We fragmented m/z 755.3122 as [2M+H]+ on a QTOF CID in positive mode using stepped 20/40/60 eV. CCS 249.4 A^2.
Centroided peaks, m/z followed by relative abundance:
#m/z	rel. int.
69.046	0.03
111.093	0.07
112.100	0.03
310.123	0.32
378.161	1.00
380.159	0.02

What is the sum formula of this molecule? C17H23N5O3S
Label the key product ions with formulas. 111.093 C6H11N2+
Translate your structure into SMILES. CCN1CCN(S(=O)(=O)c2ccc(C(=O)NC)cc2)CC1c1ncc[nH]1
So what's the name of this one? 4-{[4-ethyl-3-(1H-imidazol-2-yl)piperazin-1-yl]sulfonyl}-N-methylbenzamide
